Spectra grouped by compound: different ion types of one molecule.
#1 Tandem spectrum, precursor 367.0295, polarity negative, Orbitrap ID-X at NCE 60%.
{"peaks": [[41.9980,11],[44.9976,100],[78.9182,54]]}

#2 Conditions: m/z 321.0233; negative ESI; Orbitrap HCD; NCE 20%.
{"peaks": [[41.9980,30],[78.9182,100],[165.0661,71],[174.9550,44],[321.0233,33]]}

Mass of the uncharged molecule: 322.0313 from 367.0295 as [M+HCOO]-, 322.0306 from 321.0233 as [M-H]-.
1. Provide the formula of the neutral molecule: C14H15BrN2O2
2. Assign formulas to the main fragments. from the [M+HCOO]- precursor, 78.9182 Br-, 41.9980 CNO-
3. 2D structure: Cn1cccc1C(O)CNC(=O)c1ccccc1Br
